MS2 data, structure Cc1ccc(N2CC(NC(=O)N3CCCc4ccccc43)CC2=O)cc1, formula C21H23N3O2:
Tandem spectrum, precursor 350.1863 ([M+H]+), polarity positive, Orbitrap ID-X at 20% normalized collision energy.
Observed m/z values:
**intense (above 30% of base peak)** 174.0912 [C11H12NO+], 177.1021 [C10H13N2O+]
**moderate (5-30%)** 350.1857 [C21H24N3O2+], 134.0962 [C9H12N+], 160.0755 [C10H10NO+]
